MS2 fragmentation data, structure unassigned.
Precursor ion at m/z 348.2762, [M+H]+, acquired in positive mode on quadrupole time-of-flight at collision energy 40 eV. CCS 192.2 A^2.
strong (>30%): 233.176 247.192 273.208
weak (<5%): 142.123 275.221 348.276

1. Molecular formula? C19H33N5O
2. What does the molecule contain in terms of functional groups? methoxy; tertiary amine; piperidine; piperazine; pyrimidine
3. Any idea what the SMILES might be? COCCN1CCN(c2nccc(N3CCCC(C)(C)C3)n2)CC1C
